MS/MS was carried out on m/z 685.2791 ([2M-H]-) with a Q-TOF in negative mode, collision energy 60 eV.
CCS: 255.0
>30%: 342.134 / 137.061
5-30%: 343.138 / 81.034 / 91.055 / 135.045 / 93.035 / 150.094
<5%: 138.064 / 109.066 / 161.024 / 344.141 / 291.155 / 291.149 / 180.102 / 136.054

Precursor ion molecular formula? C38H41N2O10-
Q: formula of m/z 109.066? C7H9O-
Which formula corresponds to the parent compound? C19H21NO5
Structure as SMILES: CCc1ccc(C2COCCN2C(=O)Cc2cccc(C(=O)O)c2)o1
